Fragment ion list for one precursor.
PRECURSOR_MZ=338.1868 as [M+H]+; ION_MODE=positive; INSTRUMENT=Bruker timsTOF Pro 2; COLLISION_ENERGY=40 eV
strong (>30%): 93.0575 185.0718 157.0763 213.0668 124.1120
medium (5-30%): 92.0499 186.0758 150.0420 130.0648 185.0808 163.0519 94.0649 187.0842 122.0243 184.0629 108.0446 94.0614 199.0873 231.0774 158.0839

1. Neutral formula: C20H23N3O2
2. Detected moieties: amide, pyridine
3. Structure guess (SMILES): c1(COc2cccnc2C(=O)NC2CC23CCCCC3)ccncc1
